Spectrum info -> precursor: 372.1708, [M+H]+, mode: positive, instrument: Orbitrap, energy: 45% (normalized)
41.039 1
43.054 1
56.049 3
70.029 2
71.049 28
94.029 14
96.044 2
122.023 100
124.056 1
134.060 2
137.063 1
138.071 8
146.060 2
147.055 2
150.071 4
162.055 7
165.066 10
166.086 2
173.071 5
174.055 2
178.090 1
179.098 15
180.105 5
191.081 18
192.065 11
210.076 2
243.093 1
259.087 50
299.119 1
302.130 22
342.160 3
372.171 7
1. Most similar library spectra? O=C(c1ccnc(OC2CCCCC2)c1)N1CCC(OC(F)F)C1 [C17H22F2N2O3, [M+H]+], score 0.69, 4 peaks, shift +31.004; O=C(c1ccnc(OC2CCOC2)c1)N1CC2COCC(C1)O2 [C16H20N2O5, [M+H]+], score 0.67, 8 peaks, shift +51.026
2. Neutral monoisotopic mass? 371.1645
3. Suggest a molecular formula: C20H22FN3O3
4. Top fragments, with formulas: 302.130 C16H17FN3O2+; 122.023 C6H4NO2+; 71.049 C4H7O+
5. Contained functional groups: amide; aniline nitrogen; benzene ring; pyridine; piperazine; aryl fluoride
6. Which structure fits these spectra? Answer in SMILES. O=C(c1ccnc(OC2CCOC2)c1)N1CCN(c2ccc(F)cc2)CC1
